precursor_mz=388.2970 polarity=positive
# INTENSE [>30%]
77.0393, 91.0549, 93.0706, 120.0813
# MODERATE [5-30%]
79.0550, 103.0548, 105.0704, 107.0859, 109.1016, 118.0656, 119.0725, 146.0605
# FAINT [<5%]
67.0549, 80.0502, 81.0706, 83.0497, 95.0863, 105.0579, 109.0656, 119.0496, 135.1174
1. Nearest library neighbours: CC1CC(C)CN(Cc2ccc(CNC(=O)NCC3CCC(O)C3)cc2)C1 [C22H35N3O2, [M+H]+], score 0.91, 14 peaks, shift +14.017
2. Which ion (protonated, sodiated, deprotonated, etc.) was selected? [M+H]+
3. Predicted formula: C23H37N3O2
4. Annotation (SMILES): CCN(CC)Cc1ccc(CNC(=O)NC2CCC3(CCOCC3)CC2)cc1
5. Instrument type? Bruker timsTOF Pro 2
6. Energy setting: 60 eV
7. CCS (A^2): 214.8
